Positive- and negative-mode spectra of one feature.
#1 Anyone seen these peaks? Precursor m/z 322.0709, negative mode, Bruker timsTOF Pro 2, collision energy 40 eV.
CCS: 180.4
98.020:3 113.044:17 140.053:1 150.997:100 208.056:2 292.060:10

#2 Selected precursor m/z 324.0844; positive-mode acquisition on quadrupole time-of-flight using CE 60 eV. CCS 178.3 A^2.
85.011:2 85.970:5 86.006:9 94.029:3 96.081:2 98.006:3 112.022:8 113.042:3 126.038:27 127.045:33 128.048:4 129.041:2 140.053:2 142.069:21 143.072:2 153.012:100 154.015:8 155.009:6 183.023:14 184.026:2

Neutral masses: 323.0782 from 322.0709 as [M-H]-, 323.0771 from 324.0844 as [M+H]+.
Give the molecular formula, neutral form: C14H17N3O2S2. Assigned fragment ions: from the [M+H]+ precursor, 183.023 C7H7N2O2S+, 153.012 C6H5N2OS+, 142.069 C7H12NS+, 127.045 C6H9NS+, 126.038 C6H8NS+. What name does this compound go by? 4-tert-butyl-N-{4H,6H,7H-pyrano[4,3-d][1,3]thiazol-2-yl}-1,3-thiazole-5-carboxamide. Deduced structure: C1OCCc2nc(NC(=O)c3scnc3C(C)(C)C)sc21.
